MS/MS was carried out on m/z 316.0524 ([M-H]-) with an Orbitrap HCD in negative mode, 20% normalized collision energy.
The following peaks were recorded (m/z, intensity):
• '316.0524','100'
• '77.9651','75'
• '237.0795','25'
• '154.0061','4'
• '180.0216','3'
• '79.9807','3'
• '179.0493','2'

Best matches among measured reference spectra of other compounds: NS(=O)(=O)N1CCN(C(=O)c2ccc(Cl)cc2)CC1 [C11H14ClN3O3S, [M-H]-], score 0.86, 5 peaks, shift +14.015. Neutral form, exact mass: 317.0601. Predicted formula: C12H16ClN3O3S. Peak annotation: 237.0795 C12H14ClN2O-, 154.0061 C7H5ClNO-, 77.9651 NO2S-. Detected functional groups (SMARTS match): amide; sulfonamide; benzene ring; aryl chloride. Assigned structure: NS(=O)(=O)N1CCCN(C(=O)c2ccc(Cl)cc2)CC1.
